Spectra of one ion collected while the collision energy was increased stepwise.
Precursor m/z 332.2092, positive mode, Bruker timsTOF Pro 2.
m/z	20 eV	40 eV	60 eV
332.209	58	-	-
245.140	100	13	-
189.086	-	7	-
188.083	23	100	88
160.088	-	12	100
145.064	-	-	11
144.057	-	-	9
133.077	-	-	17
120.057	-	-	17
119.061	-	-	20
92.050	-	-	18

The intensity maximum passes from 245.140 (C13H17N4O+) at low energy to 160.088 (C9H10N3+) at high energy.
Precursor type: [M+H]+
Main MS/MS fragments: 245.140 C13H17N4O+; 188.083 C10H10N3O+; 160.088 C9H10N3+; 133.077 C8H9N2+; 119.061 C7H7N2+; 92.050 C6H6N+
Provide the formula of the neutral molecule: C17H25N5O2
Top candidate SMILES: C1CN(C(C)CNC(=O)c2cc3c(C)nn(C)c3nc2C)CCO1
